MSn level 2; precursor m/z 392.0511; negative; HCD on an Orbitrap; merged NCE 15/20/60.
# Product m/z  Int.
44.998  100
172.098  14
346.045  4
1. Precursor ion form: [M+HCOO]-
2. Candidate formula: C14H19BrFNO3
3. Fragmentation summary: 346.045 C14H18BrFNO3-; 172.098 C8H14NO3-
4. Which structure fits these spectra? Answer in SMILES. CC(O)(CN1CC(O)CC1CO)c1ccc(Br)cc1F
